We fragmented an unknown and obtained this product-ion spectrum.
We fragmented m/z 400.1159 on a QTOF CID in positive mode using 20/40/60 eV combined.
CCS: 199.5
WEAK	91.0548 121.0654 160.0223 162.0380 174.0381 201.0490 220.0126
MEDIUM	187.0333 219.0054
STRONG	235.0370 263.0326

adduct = [M+H]+
neutral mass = 399.1075
precursor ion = C20H22N3O2S2+
fragments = 263.0326 C12H11N2OS2+, 235.0370 C11H11N2S2+, 219.0054 C10H7N2S2+, 187.0333 C10H7N2S+, 160.0223 C9H6NS+, 91.0548 C7H7+
diagnostic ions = 91.0548 = benzyl/tropylium
formula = C20H21N3O2S2
rdbe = 12
groups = amide, methoxy, thioether, benzene ring, thiophene, pyrimidine
smiles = COc1ccccc1CNC(=O)CSc1ncnc2sc3c(c12)CCCC3
